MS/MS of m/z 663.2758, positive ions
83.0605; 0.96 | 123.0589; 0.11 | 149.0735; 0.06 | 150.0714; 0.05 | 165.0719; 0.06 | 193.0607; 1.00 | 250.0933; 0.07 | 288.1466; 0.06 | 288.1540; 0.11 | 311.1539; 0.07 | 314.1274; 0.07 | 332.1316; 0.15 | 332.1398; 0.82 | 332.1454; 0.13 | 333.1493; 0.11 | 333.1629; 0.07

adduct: [2M+H]+
formula: C17H18FN3O3
groups: carboxylic acid; lactam; benzene ring; imidazole; aryl fluoride
smiles: Cn1ccnc1C1C(C(=O)O)CC(=O)N1CCc1ccccc1F
name: 1-[2-(2-fluorophenyl)ethyl]-2-(1-methyl-1H-imidazol-2-yl)-5-oxopyrrolidine-3-carboxylic acid
instrument: Bruker timsTOF Pro 2
collision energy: 60 eV
ccs: 243.3
